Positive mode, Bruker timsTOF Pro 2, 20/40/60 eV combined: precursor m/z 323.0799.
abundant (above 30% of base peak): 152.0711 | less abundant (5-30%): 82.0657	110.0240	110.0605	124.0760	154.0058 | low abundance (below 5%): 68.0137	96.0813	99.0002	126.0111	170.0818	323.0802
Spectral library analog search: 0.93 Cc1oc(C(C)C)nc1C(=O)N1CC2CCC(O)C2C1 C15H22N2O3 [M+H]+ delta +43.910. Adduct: [M+H]+. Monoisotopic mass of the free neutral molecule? 322.0720. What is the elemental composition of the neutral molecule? C15H15ClN2O4. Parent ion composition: C15H16ClN2O4+. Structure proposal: Cc1oc(C(C)C)nc1C(=O)Nc1cc(Cl)cc(C(=O)O)c1.
